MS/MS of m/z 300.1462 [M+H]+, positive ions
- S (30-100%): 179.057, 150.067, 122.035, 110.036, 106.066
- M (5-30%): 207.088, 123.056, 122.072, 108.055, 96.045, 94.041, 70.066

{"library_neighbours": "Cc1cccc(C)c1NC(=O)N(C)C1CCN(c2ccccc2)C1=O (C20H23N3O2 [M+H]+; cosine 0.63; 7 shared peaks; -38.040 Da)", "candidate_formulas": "C12H18FN5O3 (-1.5 ppm), C15H17N5O2 (+2.3 ppm), C12H23F2NO3S (+7.5 ppm), C12H27ClNO3P (-9.3 ppm); 26 CHNOPSFCl formulas within 10 ppm", "formula": "C15H17N5O2", "smiles": "CN(C(=O)Nc1cn[nH]c1)C1CCN(c2ccccc2)C1=O", "instrument": "Bruker timsTOF Pro 2", "collision_energy": "40 eV", "ccs": "172.6"}
